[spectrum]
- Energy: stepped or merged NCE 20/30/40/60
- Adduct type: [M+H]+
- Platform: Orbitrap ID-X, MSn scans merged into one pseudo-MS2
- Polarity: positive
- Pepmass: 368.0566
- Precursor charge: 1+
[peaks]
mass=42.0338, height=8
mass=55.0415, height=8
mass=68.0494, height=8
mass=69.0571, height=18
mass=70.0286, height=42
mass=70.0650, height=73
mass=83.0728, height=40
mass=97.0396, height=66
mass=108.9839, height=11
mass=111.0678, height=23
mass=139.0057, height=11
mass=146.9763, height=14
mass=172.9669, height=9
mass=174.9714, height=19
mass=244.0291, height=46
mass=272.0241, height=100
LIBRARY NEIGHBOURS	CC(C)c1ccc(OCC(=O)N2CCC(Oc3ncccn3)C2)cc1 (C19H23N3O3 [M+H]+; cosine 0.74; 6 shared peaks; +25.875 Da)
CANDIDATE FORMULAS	C16H15Cl2N3O3 (+0.8 ppm), C8H19Cl2N5O5S (+2.5 ppm), C9H16F3N3O5S2 (+2.7 ppm); 69 CHNOPSFCl formulas within 5 ppm
FORMULA	C16H15Cl2N3O3
PRECURSOR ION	C16H16Cl2N3O3+
DIAGNOSTIC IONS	70.0650 = pyrrolinium (proline/pyrrolidine immonium)
RDBE	10
SMILES	O=C(COc1ccc(Cl)cc1Cl)N1CCC(Oc2ccncn2)C1
